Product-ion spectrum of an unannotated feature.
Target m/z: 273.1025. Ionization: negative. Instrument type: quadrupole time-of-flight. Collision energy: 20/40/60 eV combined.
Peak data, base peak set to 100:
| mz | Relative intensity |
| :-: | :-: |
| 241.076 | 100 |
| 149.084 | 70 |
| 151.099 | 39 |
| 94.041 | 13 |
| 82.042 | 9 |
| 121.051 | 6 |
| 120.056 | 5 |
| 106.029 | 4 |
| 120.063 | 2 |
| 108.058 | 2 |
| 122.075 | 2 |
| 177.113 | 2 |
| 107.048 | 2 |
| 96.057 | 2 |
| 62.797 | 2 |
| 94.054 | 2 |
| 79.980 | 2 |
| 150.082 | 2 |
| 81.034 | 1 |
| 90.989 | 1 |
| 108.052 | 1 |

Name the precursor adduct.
[M-H]-
Losses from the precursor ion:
CH4O (methanol) to 241.076
Molecular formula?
C10H18N4O3S
Candidate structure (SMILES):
C1CCC(c2nnc[nH]2)CN1S(=O)(=O)CCOC
